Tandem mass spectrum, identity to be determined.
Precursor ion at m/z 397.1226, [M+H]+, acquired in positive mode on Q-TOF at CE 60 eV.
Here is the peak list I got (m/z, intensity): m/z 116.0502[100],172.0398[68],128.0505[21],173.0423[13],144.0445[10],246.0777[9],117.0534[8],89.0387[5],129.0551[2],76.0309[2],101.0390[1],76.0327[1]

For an [M+H]+ ion, the uncharged species has mass 397.1226 - 1.0073 = 396.1153 Da.
Formula: C21H20N2O4S, +2.4 ppm, RDBE 13 (one of 180 candidates at 10 ppm).
Interpreting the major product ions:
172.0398 C10H6NO2+, loss of C11H15NO2S
144.0445 C9H6NO+, loss of C12H15NO3S
128.0505 C9H6N+, loss of C12H15NO4S
116.0502 C8H6N+, loss of C13H15NO4S
Spectrum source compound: O=C(Nc1cccc(S(=O)(=O)C2CCCC2)c1)c1cc2ccccc2[nH]c1=O, C21H20N2O4S.
Alternative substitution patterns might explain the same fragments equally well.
